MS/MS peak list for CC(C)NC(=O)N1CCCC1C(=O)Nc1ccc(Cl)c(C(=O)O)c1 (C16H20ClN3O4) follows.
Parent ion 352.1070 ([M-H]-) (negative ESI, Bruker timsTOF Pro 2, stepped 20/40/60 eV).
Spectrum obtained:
Product m/z;I
267.054;100
223.065;10
187.088;12
170.002;5
126.012;4
